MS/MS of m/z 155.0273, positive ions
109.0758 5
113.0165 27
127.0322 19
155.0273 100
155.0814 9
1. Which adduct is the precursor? [M+H-H2O]+
2. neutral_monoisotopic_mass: 172.0306
3. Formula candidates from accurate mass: C6H8N2O2S (-0.4 ppm), C4H2F2N6 (-1.8 ppm), C5H10ClFO3 (+2.0 ppm), C4H10FO4P (+3.0 ppm)
4. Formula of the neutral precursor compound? C6H8N2O2S
5. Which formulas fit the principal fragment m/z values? 127.0322 C5H7N2S+; 113.0165 C4H5N2S+
6. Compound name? 3-(2-amino-1,3-thiazol-4-yl)propanoic acid
7. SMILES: Nc1nc(CCC(=O)O)cs1
8. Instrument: Orbitrap ID-X
9. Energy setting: 20% (normalized)
